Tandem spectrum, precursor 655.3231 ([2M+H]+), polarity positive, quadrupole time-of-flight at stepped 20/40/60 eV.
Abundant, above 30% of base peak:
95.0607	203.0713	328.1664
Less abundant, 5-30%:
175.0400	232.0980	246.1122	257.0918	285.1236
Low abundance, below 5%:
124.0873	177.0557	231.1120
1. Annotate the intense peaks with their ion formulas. 328.1664 C18H22N3O3+, 246.1122 C14H16NO3+, 203.0713 C12H11O3+, 175.0400 C10H7O3+, 95.0607 C5H7N2+
2. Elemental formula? C18H21N3O3
3. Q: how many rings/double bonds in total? 10
4. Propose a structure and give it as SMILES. CCOc1cccc2c1OCC(C(=O)N(C)Cc1cnn(C)c1)=C2
